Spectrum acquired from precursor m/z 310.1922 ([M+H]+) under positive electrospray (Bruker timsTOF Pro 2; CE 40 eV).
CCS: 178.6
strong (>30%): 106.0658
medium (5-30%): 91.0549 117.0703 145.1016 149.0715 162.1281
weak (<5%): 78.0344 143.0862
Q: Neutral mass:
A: 309.1841
Q: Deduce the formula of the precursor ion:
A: C19H24N3O+
Q: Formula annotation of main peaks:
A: 162.1281 C11H16N+; 149.0715 C8H9N2O+; 106.0658 C7H8N+
Q: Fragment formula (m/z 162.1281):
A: C11H16N+
Q: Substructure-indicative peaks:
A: 91.0549 = benzyl/tropylium
Q: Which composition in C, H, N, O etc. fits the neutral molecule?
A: C19H23N3O
Q: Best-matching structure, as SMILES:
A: CC(NC(=O)N1CCC(Cc2ccccc2)C1)c1ccccn1
